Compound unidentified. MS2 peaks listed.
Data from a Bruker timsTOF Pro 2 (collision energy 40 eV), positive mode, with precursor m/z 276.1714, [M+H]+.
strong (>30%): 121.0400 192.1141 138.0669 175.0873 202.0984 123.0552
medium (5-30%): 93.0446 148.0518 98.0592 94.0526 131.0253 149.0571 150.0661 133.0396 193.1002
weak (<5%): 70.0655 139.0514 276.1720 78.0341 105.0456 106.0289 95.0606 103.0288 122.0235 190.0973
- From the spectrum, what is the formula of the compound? C15H21N3O2
- Compound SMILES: CC(C)(C)C(=O)Nc1ccc(C(=O)NCC2CC2)cn1
